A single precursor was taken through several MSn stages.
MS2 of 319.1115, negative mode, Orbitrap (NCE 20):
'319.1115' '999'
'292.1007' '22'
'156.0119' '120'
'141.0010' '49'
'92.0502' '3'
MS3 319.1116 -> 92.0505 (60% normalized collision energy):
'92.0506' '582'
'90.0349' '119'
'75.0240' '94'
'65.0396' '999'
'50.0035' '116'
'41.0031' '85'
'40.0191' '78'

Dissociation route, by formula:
C16H19N2O3S- -(C10H13NO3S)-> C6H6N-
1. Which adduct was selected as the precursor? [M-H]-
2. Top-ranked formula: C16H20N2O3S
3. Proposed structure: Cc1c(C2CCCCC2)noc1NS(=O)(=O)c1ccccc1
